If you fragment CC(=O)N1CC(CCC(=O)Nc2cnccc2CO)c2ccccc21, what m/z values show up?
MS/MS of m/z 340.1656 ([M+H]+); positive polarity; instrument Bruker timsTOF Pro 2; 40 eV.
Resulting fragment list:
- mz 107.0607 abund 19
- mz 108.0451 abund 2
- mz 125.0713 abund 30
- mz 130.0656 abund 100
- mz 132.0810 abund 2
- mz 174.0920 abund 4
- mz 236.1190 abund 2
CCS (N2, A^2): 171.9
